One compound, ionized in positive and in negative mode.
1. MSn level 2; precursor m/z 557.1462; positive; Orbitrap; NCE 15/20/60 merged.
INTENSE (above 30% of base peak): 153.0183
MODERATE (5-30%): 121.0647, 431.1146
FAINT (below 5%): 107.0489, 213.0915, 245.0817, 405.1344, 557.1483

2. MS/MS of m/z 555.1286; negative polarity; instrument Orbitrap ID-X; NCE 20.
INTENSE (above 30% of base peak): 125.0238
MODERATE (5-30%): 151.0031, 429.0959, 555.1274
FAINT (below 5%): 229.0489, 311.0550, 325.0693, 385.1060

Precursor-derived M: 556.1389 from 557.1462 as [M+H]+; 556.1359 from 555.1286 as [M-H]-.
{"formula": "C31H24O10", "fragments": "from the [M+H]+ precursor, 431.1146 C25H19O7+; 405.1344 C24H21O6+; 153.0183 C7H5O4+; 121.0647 C8H9O+; 107.0489 C7H7O+", "class": "Biflavonoids and polyflavonoids", "np_class": "Shikimates and Phenylpropanoids / Flavonoids / Flavanones", "smiles": "COc1ccc(C2Oc3cc(O)cc(O)c3C(=O)C2C2C(=O)c3c(O)cc(O)cc3OC2c2ccc(O)cc2)cc1", "main_family": "Thymelaeaceae"}
